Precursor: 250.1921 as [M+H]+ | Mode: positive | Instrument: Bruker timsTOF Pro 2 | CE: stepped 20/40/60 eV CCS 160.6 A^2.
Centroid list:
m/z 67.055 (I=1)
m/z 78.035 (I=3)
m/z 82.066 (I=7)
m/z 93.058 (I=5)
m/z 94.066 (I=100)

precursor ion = C14H24N3O+
formula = C14H23N3O
rdbe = 5
groups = urea
smiles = Cn1ccc(CNC(=O)NC2(C)CCCCC2)c1
name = 3-[(1-methyl-1H-pyrrol-3-yl)methyl]-1-(1-methylcyclohexyl)urea
